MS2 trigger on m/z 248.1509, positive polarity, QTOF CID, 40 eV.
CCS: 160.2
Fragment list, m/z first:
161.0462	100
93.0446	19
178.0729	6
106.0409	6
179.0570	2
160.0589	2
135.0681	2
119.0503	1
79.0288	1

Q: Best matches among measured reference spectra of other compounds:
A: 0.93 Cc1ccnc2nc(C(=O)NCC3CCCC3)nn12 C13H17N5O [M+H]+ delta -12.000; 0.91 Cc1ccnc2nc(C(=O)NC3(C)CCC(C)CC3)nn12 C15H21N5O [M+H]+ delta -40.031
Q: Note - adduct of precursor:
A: [M+H]+
Q: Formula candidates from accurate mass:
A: C12H17N5O (+1.3 ppm), C12H25NS2 (+3.2 ppm), C9H18FN5O2 (-3.4 ppm), C10H22N3O2P (-5.4 ppm), C11H22ClN3O (-6.1 ppm); 7 CHNOPSFCl formulas within 10 ppm
Q: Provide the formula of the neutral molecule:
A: C12H17N5O
Q: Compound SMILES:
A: CCC(C)(C)NC(=O)c1nc2nccc(C)n2n1
